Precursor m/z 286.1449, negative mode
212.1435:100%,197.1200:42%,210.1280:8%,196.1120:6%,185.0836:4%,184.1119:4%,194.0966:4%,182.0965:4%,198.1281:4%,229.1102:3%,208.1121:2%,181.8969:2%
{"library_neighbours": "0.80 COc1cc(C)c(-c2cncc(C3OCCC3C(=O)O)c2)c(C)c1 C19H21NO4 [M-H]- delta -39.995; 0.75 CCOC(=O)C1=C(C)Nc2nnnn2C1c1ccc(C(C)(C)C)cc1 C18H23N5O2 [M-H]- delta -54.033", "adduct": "[M-H]-", "candidate_formulas": "C17H21NO3 (+0.1 ppm), C15H23F2NS (+0.9 ppm), C9H23ClFN5O2 (-0.9 ppm), C12H22ClN5O (+3.1 ppm), C14H22FNO4 (-3.9 ppm); 11 CHNOPSFCl formulas within 5 ppm", "formula": "C17H21NO3", "name": "etodolac", "smiles": "CCc1cccc2c3c([nH]c12)C(CC)(CC(=O)O)OCC3", "instrument": "Orbitrap ID-X", "collision_energy": "NCE 60"}
